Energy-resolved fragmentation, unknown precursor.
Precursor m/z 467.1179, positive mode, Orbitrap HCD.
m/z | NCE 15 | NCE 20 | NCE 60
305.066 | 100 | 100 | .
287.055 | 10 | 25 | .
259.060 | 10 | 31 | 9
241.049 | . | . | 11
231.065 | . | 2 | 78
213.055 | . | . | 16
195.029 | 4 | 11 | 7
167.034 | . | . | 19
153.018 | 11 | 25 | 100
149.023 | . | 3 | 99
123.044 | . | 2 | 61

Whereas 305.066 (C15H13O7+) is the most intense fragment under gentle conditions, 153.018 (C7H5O4+) prevails under harsh ones.
- Precursor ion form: [M+H]+
- Top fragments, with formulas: 305.066 C15H13O7+, 287.055 C15H11O6+, 259.060 C14H11O5+, 241.049 C14H9O4+, 231.065 C13H11O4+, 213.055 C13H9O3+, 195.029 C9H7O5+, 167.034 C8H7O4+
- Predicted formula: C21H22O12
- Annotation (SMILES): O=C1c2c(O)cc(OC3OC(CO)C(O)C(O)C3O)cc2OC(c2ccc(O)c(O)c2)C1O
- Name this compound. Taxifolin 7-glucoside
- From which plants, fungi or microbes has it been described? Rhododendron prunifolium, Rhododendron bakeri
